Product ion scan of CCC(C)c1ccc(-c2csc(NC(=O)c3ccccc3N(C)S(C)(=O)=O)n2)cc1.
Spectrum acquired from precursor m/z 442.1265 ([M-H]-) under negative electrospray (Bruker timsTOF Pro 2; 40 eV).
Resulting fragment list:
- above 30% of base peak: 364.150 [C21H22N3OS-]
- 5-30%: 174.068 231.097 [C13H15N2S-]
- below 5%: 190.021 349.125 366.151
